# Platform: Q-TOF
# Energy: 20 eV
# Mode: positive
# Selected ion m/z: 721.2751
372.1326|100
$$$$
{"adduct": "[2M+Na]+", "formula": "C20H19N3O3", "fragments": "372.1326 C20H19N3NaO3+"}
